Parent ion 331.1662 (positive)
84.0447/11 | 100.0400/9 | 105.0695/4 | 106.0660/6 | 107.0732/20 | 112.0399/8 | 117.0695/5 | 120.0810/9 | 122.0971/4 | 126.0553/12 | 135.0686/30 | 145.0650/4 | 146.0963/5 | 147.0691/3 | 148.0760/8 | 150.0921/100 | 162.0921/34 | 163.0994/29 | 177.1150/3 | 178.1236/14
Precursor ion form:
[M+H]+
Formula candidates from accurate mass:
C11H28ClN4O3P (+0.5 ppm), C18H22N2O4 (+2.9 ppm), C12H27ClN2O6 (+9.6 ppm); 47 CHNOPSFCl formulas within 10 ppm
What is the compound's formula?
C18H22N2O4
2D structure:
c1cc(C)c2c(c1OC)N(C(=O)CCN1C(=O)CCC1=O)CCC2
Which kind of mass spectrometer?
Bruker timsTOF Pro 2
Which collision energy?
60 eV
Collision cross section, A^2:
177.2
